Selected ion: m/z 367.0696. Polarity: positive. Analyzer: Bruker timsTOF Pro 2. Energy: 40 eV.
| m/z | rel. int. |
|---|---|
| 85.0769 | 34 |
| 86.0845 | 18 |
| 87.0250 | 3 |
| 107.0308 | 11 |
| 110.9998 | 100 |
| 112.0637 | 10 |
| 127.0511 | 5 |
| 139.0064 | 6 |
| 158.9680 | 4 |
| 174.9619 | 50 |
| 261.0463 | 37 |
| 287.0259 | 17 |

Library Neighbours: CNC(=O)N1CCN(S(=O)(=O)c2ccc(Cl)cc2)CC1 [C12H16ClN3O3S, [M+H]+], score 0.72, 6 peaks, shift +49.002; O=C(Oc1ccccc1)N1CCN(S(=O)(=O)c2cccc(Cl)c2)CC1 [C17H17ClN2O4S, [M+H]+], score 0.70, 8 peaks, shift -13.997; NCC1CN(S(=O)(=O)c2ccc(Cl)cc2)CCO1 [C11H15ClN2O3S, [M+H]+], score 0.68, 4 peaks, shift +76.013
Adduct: [M+H]+
Candidate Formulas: C14H17ClF2N2O3S (+1.8 ppm), C20H12F2N2OS (-4.1 ppm), C9H18Cl2F2N6OS (+4.2 ppm), C12H19ClN4O3S2 (+9.9 ppm); 166 CHNOPSFCl formulas within 10 ppm
Formula: C14H17ClF2N2O3S
Precursor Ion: C14H18ClF2N2O3S+
Smiles: CC(F)(F)CC(=O)N1CCN(S(=O)(=O)c2cccc(Cl)c2)CC1
Name: 1-[4-(3-chlorobenzenesulfonyl)piperazin-1-yl]-3,3-difluorobutan-1-one
